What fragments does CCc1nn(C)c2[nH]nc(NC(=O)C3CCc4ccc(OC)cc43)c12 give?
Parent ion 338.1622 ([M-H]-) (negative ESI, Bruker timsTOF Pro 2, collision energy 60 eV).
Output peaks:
<pre>
[119.036, 46%] = C5H3N4-
[120.056, 2%] = C6H6N3-
[134.060, 100%] = C8H8NO-
[149.083, 25%] = C7H9N4-
</pre>
